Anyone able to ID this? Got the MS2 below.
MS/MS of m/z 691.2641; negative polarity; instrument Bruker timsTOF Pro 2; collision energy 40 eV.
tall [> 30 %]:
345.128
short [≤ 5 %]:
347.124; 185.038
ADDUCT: [2M-H]-
PRECURSOR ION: C36H43N4O6S2-
FRAGMENTS: 185.038 C7H9N2O2S-
FORMULA: C18H22N2O3S
RDBE: 9
GROUPS: amide; sulfonamide; benzene ring
SMILES: Cc1ccc(CC(C)C(=O)Nc2cccc(CS(N)(=O)=O)c2)cc1
